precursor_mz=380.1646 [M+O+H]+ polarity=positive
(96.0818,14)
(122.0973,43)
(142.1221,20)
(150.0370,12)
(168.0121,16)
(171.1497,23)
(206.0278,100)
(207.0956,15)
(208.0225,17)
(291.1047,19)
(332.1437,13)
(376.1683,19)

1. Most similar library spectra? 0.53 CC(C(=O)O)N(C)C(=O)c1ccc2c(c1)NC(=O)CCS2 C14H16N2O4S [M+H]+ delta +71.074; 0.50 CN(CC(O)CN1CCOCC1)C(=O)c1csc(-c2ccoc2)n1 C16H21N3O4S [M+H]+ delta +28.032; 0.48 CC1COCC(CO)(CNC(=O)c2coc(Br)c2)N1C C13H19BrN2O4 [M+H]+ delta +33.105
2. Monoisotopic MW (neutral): 363.1617
3. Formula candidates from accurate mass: C18H25N3O3S (+2.1 ppm), C12H28Cl2FN5O2 (+5.5 ppm), C18H22FN3O4 (+8.2 ppm), C23H25NOS (-9.0 ppm); 66 CHNOPSFCl formulas within 10 ppm
4. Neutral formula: C18H25N3O3S
5. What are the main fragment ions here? 206.0278 C10H8NO2S+; 142.1221 C8H16NO+; 122.0973 C8H12N+
6. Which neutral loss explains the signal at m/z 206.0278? C8H18N2O2
7. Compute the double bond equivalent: 8
8. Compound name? N-{[4-(methoxymethyl)piperidin-4-yl]methyl}-4-oxo-2,3,4,5-tetrahydro-1,5-benzothiazepine-7-carboxamide
9. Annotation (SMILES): COCC1(CNC(=O)c2ccc3c(c2)NC(=O)CCS3)CCNCC1
10. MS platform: Bruker timsTOF Pro 2
11. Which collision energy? 40 eV
12. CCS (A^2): 154.9
